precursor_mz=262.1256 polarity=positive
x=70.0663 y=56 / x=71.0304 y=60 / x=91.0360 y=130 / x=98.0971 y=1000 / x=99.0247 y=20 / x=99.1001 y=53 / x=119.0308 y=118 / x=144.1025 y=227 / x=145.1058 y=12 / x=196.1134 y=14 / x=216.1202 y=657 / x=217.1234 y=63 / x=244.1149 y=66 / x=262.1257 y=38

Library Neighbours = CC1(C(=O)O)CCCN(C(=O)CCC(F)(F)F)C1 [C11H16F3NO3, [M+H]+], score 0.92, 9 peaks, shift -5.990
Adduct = [M+H]+
Neutral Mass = 261.1176
Formula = C12H17F2NO3
Smiles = CC1CCCN(C(=O)C2CC(F)(F)C2)C1C(=O)O
Instrument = Bruker timsTOF Pro 2
Collision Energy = 20/40/60 eV combined
Ccs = 153.1
